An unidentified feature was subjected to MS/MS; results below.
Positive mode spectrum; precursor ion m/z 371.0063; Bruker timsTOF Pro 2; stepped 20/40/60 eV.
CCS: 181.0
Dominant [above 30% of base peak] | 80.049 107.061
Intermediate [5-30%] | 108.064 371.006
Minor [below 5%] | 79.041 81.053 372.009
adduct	[M+H]+
neutral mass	369.9987
fragments	107.061 C6H7N2+; 80.049 C5H6N+
formula	C14H15BrN2O3S
smiles	CCOc1ccc(Br)cc1S(=O)(=O)NCc1ccncc1
name	5-bromo-2-ethoxy-N-[(pyridin-4-yl)methyl]benzene-1-sulfonamide
